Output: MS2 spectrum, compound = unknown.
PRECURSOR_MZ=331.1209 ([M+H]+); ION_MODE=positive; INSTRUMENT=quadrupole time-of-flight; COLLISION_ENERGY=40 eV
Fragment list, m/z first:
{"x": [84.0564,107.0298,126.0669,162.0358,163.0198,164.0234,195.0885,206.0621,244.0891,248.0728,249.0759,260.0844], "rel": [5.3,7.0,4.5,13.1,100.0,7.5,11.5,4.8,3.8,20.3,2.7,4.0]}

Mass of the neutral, [M+H]+ basis: 331.1209 - 1.0073 = 330.1136 Da
67 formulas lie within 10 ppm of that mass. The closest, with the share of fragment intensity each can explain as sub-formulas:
C9H15FN10OS +0.4 ppm, 99%
C16H15FN4O3 +2.4 ppm, 99%
C19H14N4O2 +5.9 ppm, 96%
Coverage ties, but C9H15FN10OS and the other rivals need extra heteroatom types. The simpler C16H15FN4O3 is right (+2.4 ppm; RDBE 11).
The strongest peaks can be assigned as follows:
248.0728 C13H11FNO3+, loss of C3H5N3
163.0198 C9H4FO2+, loss of C7H12N4O
162.0358 C9H5FNO+, loss of C7H11N3O2
107.0298 C7H4F+, loss of C9H12N4O3
84.0564 C3H6N3+, loss of C13H10FNO3
So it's Cn1cnnc1C1CN(C(=O)c2cc3cc(F)ccc3o2)CCO1, which fits C16H15FN4O3.
